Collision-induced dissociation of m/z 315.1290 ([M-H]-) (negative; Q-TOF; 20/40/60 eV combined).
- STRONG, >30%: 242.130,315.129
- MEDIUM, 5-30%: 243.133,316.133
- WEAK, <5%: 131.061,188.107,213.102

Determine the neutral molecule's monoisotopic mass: 316.1358. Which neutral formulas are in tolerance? C16H20N4OS (+1.6 ppm), C13H21FN4O2S (-2.1 ppm), C11H24O10 (-2.1 ppm), C13H27ClFO3P (-2.4 ppm), C13H18F2N4O3 (+5.0 ppm); 43 CHNOPSFCl formulas within 10 ppm. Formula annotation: C16H20N4OS. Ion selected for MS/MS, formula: C16H19N4OS-. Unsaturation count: 9. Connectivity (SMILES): Cc1nsc(NCc2cccc(C(=O)N3CCCCC3)c2)n1. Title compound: 3-methyl-N-{[3-(piperidine-1-carbonyl)phenyl]methyl}-1,2,4-thiadiazol-5-amine.
